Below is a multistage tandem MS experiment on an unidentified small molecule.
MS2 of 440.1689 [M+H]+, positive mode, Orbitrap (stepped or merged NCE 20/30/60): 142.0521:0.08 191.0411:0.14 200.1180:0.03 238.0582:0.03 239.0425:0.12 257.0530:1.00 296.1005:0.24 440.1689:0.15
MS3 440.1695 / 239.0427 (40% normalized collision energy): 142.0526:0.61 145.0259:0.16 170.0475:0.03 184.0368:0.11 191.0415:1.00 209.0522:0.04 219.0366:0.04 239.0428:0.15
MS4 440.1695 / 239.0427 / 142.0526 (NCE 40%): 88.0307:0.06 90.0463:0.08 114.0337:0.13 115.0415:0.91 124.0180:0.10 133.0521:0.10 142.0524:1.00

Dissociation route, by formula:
C23H21F3N5O+, minus C12H15N3 gives C11H6F3N2O+, minus C2F3O gives C9H6N2+
{"formula": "C23H20F3N5O", "smiles": "N#Cc1ccc(N2CCCN(C(=O)c3ccn(-c4cccc(C(F)(F)F)c4)n3)CC2)cc1"}
